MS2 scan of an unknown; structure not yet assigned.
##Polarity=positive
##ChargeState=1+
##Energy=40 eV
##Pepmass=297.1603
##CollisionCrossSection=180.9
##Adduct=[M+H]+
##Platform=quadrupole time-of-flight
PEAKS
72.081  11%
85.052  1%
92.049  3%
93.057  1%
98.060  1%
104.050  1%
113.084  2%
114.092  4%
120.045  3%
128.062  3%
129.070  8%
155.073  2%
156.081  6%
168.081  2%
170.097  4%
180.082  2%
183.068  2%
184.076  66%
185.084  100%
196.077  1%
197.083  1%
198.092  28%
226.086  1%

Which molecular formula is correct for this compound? C18H20N2O2. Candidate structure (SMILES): O=C(COc1ccc(Nc2ccccc2)cc1)N1CCCC1.
